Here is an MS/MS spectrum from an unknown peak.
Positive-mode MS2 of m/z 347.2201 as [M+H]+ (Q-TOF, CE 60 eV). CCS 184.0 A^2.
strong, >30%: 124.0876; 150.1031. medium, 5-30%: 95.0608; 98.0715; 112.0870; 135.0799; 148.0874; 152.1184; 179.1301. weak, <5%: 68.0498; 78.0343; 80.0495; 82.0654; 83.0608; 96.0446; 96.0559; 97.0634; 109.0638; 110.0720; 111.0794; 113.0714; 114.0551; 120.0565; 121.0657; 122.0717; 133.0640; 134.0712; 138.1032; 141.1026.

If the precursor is [M+H]+, then M = 347.2201 - 1.0073 = 346.2128 Da.
Mass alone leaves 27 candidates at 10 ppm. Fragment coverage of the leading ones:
C14H27FN6O3 -0.1 ppm, 95%
C17H26N6O2 +3.2 ppm, 100%
C12H24F2N10 -7.3 ppm, 99%
C22H26N4 -8.4 ppm, 97%
Top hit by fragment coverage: C17H26N6O2 [+3.2 ppm, RDBE 8]
Candidate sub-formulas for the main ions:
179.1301 C9H15N4+, loss of C8H12N2O2
150.1031 C8H12N3+, loss of C9H15N3O2
148.0874 C8H10N3+, loss of C9H17N3O2
124.0876 C6H10N3+, loss of C11H17N3O2
112.0870 C5H10N3+, loss of C12H17N3O2
Bond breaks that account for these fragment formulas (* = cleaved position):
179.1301 *CNC1CCc2nc(CC)nn2C1
150.1031 *C1CCc2nc(CC)nn2C1
148.0874 *C1CCc2nc(CC)nn2C1
Identification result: N-(3-tert-butyl-1,2-oxazol-5-yl)-2-({2-ethyl-5H,6H,7H,8H-[1,2,4]triazolo[1,5-a]pyridin-6-yl}amino)acetamide (C17H26N6O2) with SMILES CCc1nc2n(n1)CC(NCC(=O)Nc1cc(C(C)(C)C)no1)CC2.
